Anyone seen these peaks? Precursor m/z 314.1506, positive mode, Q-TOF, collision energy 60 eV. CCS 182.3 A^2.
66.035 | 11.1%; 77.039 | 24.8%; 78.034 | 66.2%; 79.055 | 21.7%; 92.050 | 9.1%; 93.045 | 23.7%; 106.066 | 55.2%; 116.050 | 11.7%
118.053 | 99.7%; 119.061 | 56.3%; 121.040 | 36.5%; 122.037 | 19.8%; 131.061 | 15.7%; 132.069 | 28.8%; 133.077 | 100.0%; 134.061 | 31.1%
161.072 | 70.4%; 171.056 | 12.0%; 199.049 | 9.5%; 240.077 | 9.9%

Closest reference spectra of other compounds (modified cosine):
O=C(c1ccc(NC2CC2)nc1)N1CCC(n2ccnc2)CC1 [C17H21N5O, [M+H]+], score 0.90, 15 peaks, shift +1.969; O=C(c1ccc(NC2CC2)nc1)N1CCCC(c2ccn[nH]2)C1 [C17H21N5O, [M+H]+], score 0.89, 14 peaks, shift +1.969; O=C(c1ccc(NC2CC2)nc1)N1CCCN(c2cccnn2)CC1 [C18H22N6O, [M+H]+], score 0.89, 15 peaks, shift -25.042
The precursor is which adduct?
[M+H]+
What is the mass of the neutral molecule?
313.1426
Assigned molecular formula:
C17H19N3O3
Diagnostic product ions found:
77.039 = phenyl
Inferred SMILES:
COc1cc(NC(=O)c2ccc(NC3CC3)nc2)cc(OC)c1
